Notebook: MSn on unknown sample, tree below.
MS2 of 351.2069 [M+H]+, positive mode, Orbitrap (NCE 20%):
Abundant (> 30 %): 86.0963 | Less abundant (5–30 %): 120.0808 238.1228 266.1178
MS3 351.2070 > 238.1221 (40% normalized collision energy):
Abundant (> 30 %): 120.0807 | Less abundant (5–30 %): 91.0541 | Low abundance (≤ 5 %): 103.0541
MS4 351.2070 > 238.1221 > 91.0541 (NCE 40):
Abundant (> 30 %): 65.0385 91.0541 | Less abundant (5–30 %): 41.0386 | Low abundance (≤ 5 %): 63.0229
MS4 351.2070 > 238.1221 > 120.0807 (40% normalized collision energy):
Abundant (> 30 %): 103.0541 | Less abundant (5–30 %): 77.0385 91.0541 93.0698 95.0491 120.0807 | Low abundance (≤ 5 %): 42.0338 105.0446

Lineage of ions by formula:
C22H27N2O2+ -(C6H11NO)-> C16H16NO+ -(C9H9NO)-> C7H7+
C22H27N2O2+ -(C6H11NO)-> C16H16NO+ -(C8H6O)-> C8H10N+
Q: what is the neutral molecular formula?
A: C22H26N2O2
Q: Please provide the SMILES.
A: O=C(Cc1ccccc1)NC(Cc1ccccc1)C(=O)N1CCCCC1
